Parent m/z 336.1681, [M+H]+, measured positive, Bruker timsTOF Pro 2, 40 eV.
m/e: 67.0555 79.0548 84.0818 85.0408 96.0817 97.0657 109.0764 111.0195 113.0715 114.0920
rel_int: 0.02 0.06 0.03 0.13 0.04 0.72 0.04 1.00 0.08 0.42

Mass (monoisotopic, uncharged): 335.1594. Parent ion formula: C15H22N5O4+. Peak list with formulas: 114.0920 C6H12NO+, 113.0715 C5H9N2O+, 111.0195 C4H3N2O2+, 109.0764 C6H9N2+, 97.0657 C6H9O+, 96.0817 C6H10N+, 85.0408 C3H5N2O+, 79.0548 C6H7+. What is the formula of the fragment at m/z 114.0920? C6H12NO+. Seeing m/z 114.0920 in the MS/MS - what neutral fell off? C9H10N4O3. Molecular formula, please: C15H21N5O4. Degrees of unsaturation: 8. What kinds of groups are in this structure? urea. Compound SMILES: CC(C)c1noc(C(NC(=O)Nc2ccon2)C2CCOCC2)n1.
